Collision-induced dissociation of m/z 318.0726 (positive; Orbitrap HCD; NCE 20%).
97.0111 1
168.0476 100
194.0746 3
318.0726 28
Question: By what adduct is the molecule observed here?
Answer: [M+H]+
Question: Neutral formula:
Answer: C15H15N3OS2
Question: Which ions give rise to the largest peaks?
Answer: 168.0476 C8H10NOS+
Question: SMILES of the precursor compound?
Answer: O=C(Cc1cccs1)NCCn1ccc(-c2ccsc2)n1
